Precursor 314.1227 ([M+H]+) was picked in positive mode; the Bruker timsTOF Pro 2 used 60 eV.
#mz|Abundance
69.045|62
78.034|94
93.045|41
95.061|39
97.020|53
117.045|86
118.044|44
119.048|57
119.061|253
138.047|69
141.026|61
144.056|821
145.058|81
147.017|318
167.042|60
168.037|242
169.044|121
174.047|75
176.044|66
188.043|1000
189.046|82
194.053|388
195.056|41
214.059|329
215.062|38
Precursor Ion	C13H15F3N5O+
Fragments	214.059 C9H7F3N3+; 194.053 C9H6F2N3+; 188.043 C7H5F3N3+; 147.017 C5H2F3N2+; 144.056 C8H6N3+; 138.047 C6H5FN3+; 119.061 C7H7N2+; 117.045 C7H5N2+
Formula	C13H14F3N5O
Rdbe	8
Groups	methoxy, pyrrolidine, imidazole, pyrimidine, trifluoromethyl
Smiles	COC1CC(c2ncc[nH]2)N(c2nccc(C(F)(F)F)n2)C1
